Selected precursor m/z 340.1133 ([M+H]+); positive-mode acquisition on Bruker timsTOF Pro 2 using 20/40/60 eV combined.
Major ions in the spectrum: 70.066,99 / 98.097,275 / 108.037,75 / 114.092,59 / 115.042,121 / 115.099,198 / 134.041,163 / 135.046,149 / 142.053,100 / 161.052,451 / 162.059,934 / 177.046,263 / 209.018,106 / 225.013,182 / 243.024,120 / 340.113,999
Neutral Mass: 339.1053
Precursor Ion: C15H19FN3O3S+
Fragments: 162.059 C6H12NO2S+; 161.052 C9H6FN2+; 98.097 C6H12N+
Formula: C15H18FN3O3S
Rdbe: 8
Groups: sulfonamide; benzene ring; morpholine; pyrazole; aryl fluoride
Smiles: CC1CN(S(=O)(=O)c2ccc(-n3cccn3)c(F)c2)CC(C)O1
